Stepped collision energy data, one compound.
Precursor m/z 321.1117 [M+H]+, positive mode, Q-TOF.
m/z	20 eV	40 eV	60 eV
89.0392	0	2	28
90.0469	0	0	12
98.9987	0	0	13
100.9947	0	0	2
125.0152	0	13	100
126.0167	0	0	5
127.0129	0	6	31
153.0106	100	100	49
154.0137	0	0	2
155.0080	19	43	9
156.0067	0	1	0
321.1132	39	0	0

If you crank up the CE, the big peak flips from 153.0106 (C8H6ClO+) to 125.0152 (C7H6Cl+).
What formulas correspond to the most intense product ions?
153.0106 C8H6ClO+, 125.0152 C7H6Cl+, 90.0469 C7H6+, 89.0392 C7H5+
Neutral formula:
C15H17ClN4O2
Proposed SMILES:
Cc1ccc(C(=O)N2CCCC(c3nc(=O)[nH][nH]3)C2)c(Cl)c1
Compound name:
5-[1-(2-chloro-4-methylbenzoyl)piperidin-3-yl]-2,3-dihydro-1H-1,2,4-triazol-3-one
